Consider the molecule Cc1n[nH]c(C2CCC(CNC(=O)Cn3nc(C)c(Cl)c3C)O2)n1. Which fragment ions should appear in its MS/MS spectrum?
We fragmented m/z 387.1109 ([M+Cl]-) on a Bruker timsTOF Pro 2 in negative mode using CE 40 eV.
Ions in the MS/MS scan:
above 30% of base peak:
122.0719 181.1092
5-30%:
129.0274 163.0982 169.0178 242.0682 351.1338
Collision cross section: 194.1
